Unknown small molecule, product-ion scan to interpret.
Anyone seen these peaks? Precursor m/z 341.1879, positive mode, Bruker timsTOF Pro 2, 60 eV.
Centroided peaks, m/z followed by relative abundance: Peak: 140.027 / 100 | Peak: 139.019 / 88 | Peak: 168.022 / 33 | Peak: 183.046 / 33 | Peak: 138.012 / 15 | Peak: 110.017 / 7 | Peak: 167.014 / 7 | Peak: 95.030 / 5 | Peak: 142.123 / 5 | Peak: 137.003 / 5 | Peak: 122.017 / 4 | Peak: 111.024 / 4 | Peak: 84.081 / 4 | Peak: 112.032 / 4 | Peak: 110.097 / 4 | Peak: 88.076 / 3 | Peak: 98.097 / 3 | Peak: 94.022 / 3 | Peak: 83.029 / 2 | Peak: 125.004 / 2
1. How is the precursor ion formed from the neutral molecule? [M+H]+
2. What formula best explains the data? C17H25FN2O4
3. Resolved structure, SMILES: COCCN1CCC(NC(=O)c2c(F)ccc(OC)c2OC)CC1
